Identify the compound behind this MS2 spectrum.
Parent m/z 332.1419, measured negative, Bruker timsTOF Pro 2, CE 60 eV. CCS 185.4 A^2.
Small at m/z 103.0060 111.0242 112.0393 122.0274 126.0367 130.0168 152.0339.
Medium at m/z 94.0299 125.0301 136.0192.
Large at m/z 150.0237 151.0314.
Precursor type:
[M-H]-
Best-fit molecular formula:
C17H20FN3O3
Report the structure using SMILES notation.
C(=O)(NC1CC1)C(O)C1CCN(c2nc3cc(F)ccc3o2)CC1
